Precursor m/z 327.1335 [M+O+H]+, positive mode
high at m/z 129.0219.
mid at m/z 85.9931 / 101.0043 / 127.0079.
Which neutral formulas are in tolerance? C13H19ClN6O (+1.4 ppm), C15H19FN2O4 (-5.1 ppm), C8H19ClF4N6 (+5.6 ppm), C16H17F3N2O (+6.5 ppm), C17H23ClO3 (-7.3 ppm); 38 CHNOPSFCl formulas within 10 ppm. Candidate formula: C13H19ClN6O. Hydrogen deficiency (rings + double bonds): 7. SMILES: Cn1ncc(Cl)c1CN1CC(OC)C(c2cn(C)nn2)C1. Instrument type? Bruker timsTOF Pro 2. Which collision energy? 60 eV. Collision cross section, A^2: 171.1.
